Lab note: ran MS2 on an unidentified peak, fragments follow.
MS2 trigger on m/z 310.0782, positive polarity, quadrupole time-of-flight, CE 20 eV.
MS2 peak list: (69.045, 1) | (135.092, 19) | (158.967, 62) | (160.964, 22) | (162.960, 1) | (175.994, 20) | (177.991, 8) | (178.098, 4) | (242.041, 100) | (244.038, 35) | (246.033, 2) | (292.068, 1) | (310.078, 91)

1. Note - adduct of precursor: [M+H]+
2. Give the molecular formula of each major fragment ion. 242.041 C11H13ClNOS+, 178.098 C9H12N3O+, 175.994 C6H7ClNOS+, 158.967 C6H4ClOS+, 135.092 C8H11N2+
3. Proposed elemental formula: C14H16ClN3OS
4. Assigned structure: Cc1csc(C(=O)NC2CC(Cn3cccn3)C2)c1Cl
5. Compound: 3-chloro-4-methyl-N-[(1s,3s)-3-[(1H-pyrazol-1-yl)methyl]cyclobutyl]thiophene-2-carboxamide
